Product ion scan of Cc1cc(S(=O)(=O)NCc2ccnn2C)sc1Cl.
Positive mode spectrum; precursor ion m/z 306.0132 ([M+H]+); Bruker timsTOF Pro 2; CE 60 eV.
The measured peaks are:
Mass;INTENSITY;annotation
66.0339;0.06;C4H4N+
68.0492;0.06;
69.0449;0.07;C3H5N2+
81.0448;0.25;C4H5N2+
82.0523;0.13;C4H6N2+
83.0603;0.45;C4H7N2+
86.9996;0.17;
95.0605;1.00;C5H7N2+
96.0559;0.36;C4H6N3+
110.0716;0.66;C5H8N3+
118.9718;0.23;C4H4ClS+
